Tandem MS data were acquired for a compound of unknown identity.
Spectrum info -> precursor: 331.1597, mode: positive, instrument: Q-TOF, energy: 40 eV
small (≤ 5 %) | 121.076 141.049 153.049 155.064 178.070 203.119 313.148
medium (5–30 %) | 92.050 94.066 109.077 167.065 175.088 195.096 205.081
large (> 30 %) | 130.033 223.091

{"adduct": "[M+H]+", "formula": "C17H22N4OS", "rdbe": "9", "smiles": "Cc1cccnc1NC(=O)C1CCCN(c2nc(C)c(C)s2)C1"}
